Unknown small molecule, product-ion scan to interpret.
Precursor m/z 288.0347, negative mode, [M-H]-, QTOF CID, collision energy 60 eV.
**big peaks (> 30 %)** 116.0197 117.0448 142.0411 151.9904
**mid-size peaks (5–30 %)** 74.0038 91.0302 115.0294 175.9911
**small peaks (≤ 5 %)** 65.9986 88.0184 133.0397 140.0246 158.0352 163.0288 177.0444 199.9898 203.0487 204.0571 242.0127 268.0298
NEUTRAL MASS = 289.0418
PRECURSOR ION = C14H8ClFN3O-
FRAGMENTS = 151.9904 C7H3ClNO-; 142.0411 C8H4N3-; 140.0246 C8H2N3-; 117.0448 C7H5N2-; 115.0294 C7H3N2-; 88.0184 C6H2N-
FORMULA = C14H9ClFN3O
RDBE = 11
GROUPS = amide; benzene ring; pyridine; imidazole; aryl fluoride; aryl chloride
SMILES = O=C(Nc1cc(Cl)ccc1F)c1ccc2nccn2c1
